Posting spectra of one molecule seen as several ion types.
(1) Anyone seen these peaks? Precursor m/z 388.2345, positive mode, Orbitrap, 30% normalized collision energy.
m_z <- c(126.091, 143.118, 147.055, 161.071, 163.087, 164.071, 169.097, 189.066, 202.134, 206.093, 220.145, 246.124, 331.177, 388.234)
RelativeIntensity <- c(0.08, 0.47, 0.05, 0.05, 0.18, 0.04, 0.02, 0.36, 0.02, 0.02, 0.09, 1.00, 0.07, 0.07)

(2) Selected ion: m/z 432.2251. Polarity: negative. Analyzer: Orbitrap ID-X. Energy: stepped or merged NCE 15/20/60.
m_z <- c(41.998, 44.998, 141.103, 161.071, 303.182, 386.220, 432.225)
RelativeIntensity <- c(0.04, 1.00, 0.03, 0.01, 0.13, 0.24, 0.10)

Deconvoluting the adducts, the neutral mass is 387.2272 from 388.2345 as [M+H]+, 387.2269 from 432.2251 as [M+HCOO]-.
{"formula": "C20H29N5O3", "fragments": "from the [M+HCOO]- precursor, 386.220 C20H28N5O3-, 303.182 C16H23N4O2-, 141.103 C7H13N2O-, 41.998 CNO-", "smiles": "N1(C2CC2)C(=O)CCC(C(=O)N2CCCC(CC(N)=O)C2)C1c1cncn1C"}
